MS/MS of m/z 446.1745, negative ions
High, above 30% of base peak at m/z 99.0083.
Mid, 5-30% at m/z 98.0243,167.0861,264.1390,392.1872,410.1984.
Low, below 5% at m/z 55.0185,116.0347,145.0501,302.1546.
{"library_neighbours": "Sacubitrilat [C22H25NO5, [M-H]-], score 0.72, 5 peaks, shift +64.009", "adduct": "[M+Cl]-", "formula": "C24H29NO5", "precursor_ion": "C24H29ClNO5-", "smiles": "c1cc(-c2ccccc2)ccc1CC(CC(C)C(=O)OCC)NC(=O)CCC(=O)O", "name": "Sacubitril", "instrument": "Orbitrap ID-X", "collision_energy": "30% (normalized)"}
